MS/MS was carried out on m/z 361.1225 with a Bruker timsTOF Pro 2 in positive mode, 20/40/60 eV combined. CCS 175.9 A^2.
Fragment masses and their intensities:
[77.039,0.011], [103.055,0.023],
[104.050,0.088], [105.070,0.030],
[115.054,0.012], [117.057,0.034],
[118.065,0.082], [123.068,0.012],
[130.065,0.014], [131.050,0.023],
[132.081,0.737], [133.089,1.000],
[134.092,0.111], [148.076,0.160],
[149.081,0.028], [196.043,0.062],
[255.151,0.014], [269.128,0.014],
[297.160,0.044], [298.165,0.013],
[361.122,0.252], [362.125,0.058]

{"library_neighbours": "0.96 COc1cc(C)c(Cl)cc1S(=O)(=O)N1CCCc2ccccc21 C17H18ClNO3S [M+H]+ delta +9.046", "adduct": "[M+H]+", "formula": "C18H20N2O4S", "precursor_ion": "C18H21N2O4S+", "fragments": "148.076 C9H10NO+, 133.089 C9H11N+, 132.081 C9H10N+", "smiles": "COc1ccc(NC(C)=O)cc1S(=O)(=O)N1CCCc2ccccc21", "name": "N-[4-methoxy-3-(1,2,3,4-tetrahydroquinoline-1-sulfonyl)phenyl]acetamide"}
